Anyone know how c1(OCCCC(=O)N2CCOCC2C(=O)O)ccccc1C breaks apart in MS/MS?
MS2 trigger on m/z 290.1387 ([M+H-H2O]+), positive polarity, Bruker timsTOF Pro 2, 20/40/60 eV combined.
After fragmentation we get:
strong (>30%): 177.0910 [C11H13O2+]
medium (5-30%): 86.0612 [C4H8NO+] 121.0647 [C8H9O+] 154.0860 [C8H12NO2+] 159.0802 [C11H11O+] 262.1420 [C15H20NO3+]
Collision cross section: 160.2
